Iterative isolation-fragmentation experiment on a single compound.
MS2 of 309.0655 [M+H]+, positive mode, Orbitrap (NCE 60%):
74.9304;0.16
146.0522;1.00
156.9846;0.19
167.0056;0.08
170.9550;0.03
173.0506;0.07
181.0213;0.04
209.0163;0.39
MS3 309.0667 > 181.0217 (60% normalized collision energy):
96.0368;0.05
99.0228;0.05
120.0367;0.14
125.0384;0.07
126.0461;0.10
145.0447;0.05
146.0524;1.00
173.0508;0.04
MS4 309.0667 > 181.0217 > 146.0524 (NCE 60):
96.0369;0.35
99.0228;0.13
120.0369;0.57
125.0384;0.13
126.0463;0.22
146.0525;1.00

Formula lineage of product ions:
C12H11ClFN6O+ -(C2H4N6O)-> C10H7ClF+ -(Cl)-> C10H7F+
FORMULA	C12H10ClFN6O
SMILES	Nc1nnnn1NCc1ccc(-c2ccc(F)c(Cl)c2)o1
NAME	N~1~-{[5-(3-chloro-4-fluorophenyl)furan-2-yl]methyl}-1H-tetrazole-1,5-diamine
